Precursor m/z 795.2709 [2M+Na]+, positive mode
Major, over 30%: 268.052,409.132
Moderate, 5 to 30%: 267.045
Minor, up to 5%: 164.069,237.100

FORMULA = C19H22N4O3S
SMILES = COc1ccc2c(C)cc3nnc(SC(C)C(=O)N4CCOCC4)n3c2c1
NAME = 2-({8-methoxy-5-methyl-[1,2,4]triazolo[4,3-a]quinolin-1-yl}sulfanyl)-1-(morpholin-4-yl)propan-1-one
INSTRUMENT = Bruker timsTOF Pro 2
COLLISION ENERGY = 60 eV
CCS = 274.9
